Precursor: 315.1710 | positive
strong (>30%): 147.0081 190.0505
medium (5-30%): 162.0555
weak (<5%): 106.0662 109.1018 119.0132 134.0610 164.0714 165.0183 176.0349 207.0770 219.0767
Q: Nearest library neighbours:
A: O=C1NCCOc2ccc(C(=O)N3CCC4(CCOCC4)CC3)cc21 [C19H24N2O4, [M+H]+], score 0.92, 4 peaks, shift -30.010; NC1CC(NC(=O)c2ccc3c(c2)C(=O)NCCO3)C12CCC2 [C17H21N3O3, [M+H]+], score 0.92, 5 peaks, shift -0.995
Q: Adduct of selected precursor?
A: [M+H]+
Q: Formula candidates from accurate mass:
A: C15H23FN2O4 (-1.5 ppm), C18H22N2O3 (+2.2 ppm), C13H28F2N2S2 (-7.9 ppm); 36 CHNOPSFCl formulas within 10 ppm
Q: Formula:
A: C18H22N2O3
Q: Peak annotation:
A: 190.0505 C10H8NO3+, 162.0555 C9H8NO2+, 147.0081 C8H3O3+
Q: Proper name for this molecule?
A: 7-(2-cyclopentylazetidine-1-carbonyl)-2,3,4,5-tetrahydro-1,4-benzoxazepin-5-one
Q: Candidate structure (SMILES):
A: O=C1NCCOc2ccc(C(=O)N3CCC3C3CCCC3)cc21
Q: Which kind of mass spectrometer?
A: Bruker timsTOF Pro 2
Q: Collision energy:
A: 40 eV
Q: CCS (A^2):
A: 178.1
